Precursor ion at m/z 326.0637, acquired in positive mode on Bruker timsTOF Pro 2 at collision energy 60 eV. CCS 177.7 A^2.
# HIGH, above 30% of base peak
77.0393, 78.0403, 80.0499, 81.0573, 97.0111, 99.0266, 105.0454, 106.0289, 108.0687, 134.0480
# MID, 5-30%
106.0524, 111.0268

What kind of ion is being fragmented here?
[M+H]+
So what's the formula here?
C13H15N3O3S2
What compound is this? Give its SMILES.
CCc1ccc(S(=O)(=O)Nc2cccc(NC(N)=O)c2)s1
Which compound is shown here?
[3-(5-ethylthiophene-2-sulfonamido)phenyl]urea
